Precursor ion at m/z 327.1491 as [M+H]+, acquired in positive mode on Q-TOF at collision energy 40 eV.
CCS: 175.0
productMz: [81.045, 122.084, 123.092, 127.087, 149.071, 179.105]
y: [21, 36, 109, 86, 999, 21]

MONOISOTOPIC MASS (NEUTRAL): 326.1413. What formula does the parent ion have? C14H23N4O3S+. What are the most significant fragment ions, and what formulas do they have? 149.071 C8H9N2O+; 127.087 C6H11N2O+; 123.092 C7H11N2+; 122.084 C7H10N2+. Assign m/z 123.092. C7H11N2+. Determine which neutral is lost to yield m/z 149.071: C6H14N2O2S. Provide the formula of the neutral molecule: C14H22N4O3S. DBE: 6. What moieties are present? amide; sulfonamide; pyrrolidine; pyrazole. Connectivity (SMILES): CS(=O)(=O)N1CCCC1CNC(=O)c1cnn2c1CCCC2.
